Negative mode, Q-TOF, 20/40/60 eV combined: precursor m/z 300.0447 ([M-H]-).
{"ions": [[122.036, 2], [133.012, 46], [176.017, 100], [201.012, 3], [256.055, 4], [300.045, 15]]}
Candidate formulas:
C14H11N3O3S (-0.5 ppm), C9H12ClN7OS (+2.4 ppm), C16H12ClNO3 (+4.7 ppm); 54 CHNOPSFCl formulas within 10 ppm
Determine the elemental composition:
C14H11N3O3S
Major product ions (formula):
256.055 C13H10N3OS-; 176.017 C9H6NOS-; 133.012 C8H5S-
Report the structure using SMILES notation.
C(C(=O)O)n1ccc(NC(=O)c2cc3ccccc3s2)n1
